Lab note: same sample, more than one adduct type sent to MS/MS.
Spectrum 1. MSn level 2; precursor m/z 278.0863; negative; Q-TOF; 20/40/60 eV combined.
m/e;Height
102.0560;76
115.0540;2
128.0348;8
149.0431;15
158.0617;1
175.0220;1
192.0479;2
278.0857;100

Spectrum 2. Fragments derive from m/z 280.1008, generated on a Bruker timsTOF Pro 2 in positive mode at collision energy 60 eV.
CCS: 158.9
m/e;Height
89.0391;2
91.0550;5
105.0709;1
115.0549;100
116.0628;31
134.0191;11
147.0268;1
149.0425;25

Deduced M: 279.0936 from 278.0863 as [M-H]-; 279.0935 from 280.1008 as [M+H]+.
FORMULA	C14H17NO3S
FRAGMENTS	from the [M+H]+ precursor, 149.0425 C9H9S+, 134.0191 C8H6S+, 116.0628 C9H8+, 115.0549 C9H7+, 91.0550 C7H7+
SMILES	CC(CNC(=O)C1SCCc2ccccc21)C(=O)O
